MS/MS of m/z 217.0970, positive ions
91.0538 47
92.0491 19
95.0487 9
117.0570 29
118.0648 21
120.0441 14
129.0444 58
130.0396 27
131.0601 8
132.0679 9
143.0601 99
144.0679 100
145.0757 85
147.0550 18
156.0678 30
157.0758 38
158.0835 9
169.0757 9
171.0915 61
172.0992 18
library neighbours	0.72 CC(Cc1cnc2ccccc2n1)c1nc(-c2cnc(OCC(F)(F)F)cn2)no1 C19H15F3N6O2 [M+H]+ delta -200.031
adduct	[M+H]+
candidate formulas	C12H12N2O2 (-0.7 ppm), C9H16ClF3 (+2.1 ppm), C7H13ClN6 (+3.2 ppm)
formula	C12H12N2O2
fragments	171.0915 C11H11N2+; 145.0757 C9H9N2+; 144.0679 C9H8N2+; 143.0601 C9H7N2+; 129.0444 C8H5N2+
smiles	CC(Cc1cnc2ccccc2n1)C(=O)O
instrument	Orbitrap ID-X
collision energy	NCE 60
